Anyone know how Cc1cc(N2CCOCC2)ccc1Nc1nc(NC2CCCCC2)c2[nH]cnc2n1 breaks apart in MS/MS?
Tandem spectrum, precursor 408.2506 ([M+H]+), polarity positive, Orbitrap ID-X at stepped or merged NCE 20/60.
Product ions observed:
55.0542 / 13
119.0730 / 21
176.1072 / 59
177.1150 / 100
239.1042 / 11
311.1492 / 12
326.1725 / 63
408.2507 / 98
